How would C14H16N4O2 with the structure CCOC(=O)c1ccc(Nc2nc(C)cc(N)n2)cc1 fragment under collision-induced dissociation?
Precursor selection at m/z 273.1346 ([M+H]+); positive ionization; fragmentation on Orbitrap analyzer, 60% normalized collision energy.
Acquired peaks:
- 245.1035, 1.000 [C12H13N4O2+]
- 210.0663, 0.506 [C12H8N3O+]
- 201.1135, 0.839 [C11H13N4+]
- 199.0978, 0.699 [C11H11N4+]
- 184.0870, 0.600 [C11H10N3+]
- 143.0603, 0.144
- 119.0603, 0.228
- 83.0602, 0.807
